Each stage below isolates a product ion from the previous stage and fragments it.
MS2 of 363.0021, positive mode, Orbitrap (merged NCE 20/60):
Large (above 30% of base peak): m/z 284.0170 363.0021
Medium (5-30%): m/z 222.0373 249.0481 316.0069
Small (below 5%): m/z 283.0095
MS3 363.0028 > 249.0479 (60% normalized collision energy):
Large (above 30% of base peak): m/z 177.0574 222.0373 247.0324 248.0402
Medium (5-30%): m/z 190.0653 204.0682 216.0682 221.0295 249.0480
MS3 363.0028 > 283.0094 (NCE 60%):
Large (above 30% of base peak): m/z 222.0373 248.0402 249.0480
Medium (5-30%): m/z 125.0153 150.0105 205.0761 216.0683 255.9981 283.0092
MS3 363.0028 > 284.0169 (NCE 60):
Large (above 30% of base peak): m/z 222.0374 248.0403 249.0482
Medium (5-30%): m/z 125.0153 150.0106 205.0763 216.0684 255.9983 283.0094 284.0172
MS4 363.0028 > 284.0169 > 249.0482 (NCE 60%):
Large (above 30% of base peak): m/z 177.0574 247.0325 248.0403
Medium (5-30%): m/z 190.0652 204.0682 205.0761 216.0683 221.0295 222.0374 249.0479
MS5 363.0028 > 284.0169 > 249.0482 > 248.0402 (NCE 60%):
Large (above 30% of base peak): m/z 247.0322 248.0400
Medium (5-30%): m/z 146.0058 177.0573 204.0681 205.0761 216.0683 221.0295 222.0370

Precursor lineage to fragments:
C16H12ClN2O2S2+ -(CH3ClO2S)-> C15H9N2S+
C16H12ClN2O2S2+ -(CH4O2S)-> C15H8ClN2S+
C16H12ClN2O2S2+ -(CH3O2S)-> C15H9ClN2S+ -(Cl)-> C15H9N2S+ -(H)-> C15H8N2S+
Ion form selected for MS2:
[M+H]+
So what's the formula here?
C16H11ClN2O2S2
Proposed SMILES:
c1c(S(C)(=O)=O)ccc2c1sc1nc(-c3ccc(Cl)cc3)cn12
